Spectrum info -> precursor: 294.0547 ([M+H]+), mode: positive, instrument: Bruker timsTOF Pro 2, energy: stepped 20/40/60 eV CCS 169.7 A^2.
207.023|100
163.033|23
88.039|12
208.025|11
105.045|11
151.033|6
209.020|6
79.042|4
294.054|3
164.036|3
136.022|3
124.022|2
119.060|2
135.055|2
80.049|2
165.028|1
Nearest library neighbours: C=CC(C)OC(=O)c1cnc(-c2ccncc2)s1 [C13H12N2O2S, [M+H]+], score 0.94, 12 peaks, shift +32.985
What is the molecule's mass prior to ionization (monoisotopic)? 293.0470
Formula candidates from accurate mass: C12H11N3O4S (+1.4 ppm), C6H17Cl2N5O2S (-2.0 ppm), C14H12ClNO4 (+6.6 ppm), C6H11ClF3N5O3 (-9.7 ppm); 56 CHNOPSFCl formulas within 10 ppm
Formula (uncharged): C12H11N3O4S
Compound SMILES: NC(=O)OCCOC(=O)c1cnc(-c2ccncc2)s1
Which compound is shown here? 2-(carbamoyloxy)ethyl 2-(pyridin-4-yl)-1,3-thiazole-5-carboxylate
